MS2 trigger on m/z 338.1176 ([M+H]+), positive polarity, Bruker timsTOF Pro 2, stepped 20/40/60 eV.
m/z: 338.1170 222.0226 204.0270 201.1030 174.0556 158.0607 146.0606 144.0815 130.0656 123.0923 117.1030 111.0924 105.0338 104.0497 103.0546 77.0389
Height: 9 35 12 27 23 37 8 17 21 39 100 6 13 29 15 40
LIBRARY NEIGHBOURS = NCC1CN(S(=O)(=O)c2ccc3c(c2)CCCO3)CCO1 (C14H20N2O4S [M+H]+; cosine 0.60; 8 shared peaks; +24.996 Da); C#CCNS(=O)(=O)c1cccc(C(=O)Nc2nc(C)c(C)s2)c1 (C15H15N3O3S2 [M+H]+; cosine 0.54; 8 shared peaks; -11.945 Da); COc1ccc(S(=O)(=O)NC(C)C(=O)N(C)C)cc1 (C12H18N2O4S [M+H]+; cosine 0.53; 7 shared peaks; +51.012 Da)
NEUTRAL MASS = 337.1096
CANDIDATE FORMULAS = C15H19N3O4S (+2.1 ppm), C10H14F3N7O3 (-2.1 ppm), C17H17F2NO4 (-6.6 ppm), C13H18F3N3O2S (+9.3 ppm); 68 CHNOPSFCl formulas within 10 ppm
FORMULA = C15H19N3O4S
FRAGMENTS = 222.0226 C10H8NO3S+, 158.0607 C10H8NO+, 130.0656 C9H8N+, 117.1030 C5H13N2O+, 77.0389 C6H5+
SMILES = CC(NS(=O)(=O)Cc1cc(-c2ccccc2)no1)C(=O)N(C)C
